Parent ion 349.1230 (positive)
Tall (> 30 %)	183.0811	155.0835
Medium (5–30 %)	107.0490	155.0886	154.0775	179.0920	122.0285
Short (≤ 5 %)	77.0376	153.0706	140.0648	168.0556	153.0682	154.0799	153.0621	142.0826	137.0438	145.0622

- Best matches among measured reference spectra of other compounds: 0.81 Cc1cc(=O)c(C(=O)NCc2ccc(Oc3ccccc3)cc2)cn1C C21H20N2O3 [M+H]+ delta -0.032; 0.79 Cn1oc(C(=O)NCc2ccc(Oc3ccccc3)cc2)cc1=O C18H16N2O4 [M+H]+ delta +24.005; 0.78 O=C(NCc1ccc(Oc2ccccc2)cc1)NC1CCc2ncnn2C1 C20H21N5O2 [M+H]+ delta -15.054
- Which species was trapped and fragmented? [M+H]+
- What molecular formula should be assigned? C17H20N2O4S
- Label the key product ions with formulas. 183.0811 C13H11O+; 154.0775 C12H10+; 107.0490 C7H7O+
- SMILES: CN(CC(=O)NCc1ccc(Oc2ccccc2)cc1)S(C)(=O)=O
- Instrument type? Bruker timsTOF Pro 2
- CE: 20/40/60 eV combined
- CCS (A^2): 190.5
